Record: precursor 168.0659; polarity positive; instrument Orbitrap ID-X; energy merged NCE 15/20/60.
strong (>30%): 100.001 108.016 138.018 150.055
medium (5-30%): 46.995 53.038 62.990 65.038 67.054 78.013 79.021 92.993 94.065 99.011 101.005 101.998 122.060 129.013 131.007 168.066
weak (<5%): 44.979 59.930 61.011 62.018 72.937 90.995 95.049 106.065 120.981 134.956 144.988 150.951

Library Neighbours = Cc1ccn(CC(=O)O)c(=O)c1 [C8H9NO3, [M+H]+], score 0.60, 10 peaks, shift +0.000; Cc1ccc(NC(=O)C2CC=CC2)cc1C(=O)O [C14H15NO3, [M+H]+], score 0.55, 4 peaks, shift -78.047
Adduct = [M+H]+
Neutral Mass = 167.0582
Formula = C8H9NO3
Precursor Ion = C8H10NO3+
Fragments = 150.055 C8H8NO2+; 122.060 C7H8NO+; 106.065 C7H8N+; 94.065 C6H8N+
Neutral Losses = H2O (water) to 150.055
Class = Pyridine carboxaldehydes
Np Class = Alkaloids > Nicotinic acid alkaloids
Name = pyridoxal
Smiles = Cc1ncc(CO)c(C=O)c1O
Reported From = Homo sapiens
